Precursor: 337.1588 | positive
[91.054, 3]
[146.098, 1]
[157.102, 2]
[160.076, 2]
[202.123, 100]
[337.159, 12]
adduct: [M+H]+
formula: C17H24N2O3S
smiles: O=C(NC1CCS(=O)(=O)C1)N1CCCC(c2ccccc2)CC1
name: N-(1,1-dioxo-1lambda6-thiolan-3-yl)-4-phenylazepane-1-carboxamide
instrument: Bruker timsTOF Pro 2
collision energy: 20 eV
ccs: 176.4
